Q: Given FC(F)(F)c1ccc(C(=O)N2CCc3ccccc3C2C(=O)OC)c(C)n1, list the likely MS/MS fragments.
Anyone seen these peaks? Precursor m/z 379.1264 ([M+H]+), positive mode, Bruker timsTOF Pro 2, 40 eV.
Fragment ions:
#,M/Z,Relative intensity
1,130.066,11
2,132.081,17
3,140.031,4
4,142.046,3
5,160.037,33
6,168.026,9
7,170.042,6
8,188.032,100
9,190.048,36
10,190.087,5
11,192.101,3
12,319.106,6
13,379.126,4
Ion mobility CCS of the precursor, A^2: 186.3
